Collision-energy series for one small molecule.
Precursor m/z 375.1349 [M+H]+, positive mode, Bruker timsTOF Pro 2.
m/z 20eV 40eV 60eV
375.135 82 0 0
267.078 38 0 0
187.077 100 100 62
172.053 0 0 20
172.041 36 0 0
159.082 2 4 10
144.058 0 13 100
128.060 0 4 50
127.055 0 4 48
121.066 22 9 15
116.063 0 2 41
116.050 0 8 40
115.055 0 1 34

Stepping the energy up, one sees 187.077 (C12H11O2+) lose its lead to 144.058 (C10H8O+).
1. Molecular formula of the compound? C22H18N2O4
2. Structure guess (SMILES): COc1ccc(C(NC(=O)c2cc(O)nc3ccccc23)c2ccco2)cc1
